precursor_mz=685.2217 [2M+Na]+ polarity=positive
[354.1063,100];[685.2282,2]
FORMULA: C16H17N3O5
FRAGMENTS: 354.1063 C16H17N3NaO5+
INSTRUMENT: Bruker timsTOF Pro 2
COLLISION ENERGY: 20 eV
CCS: 288.2
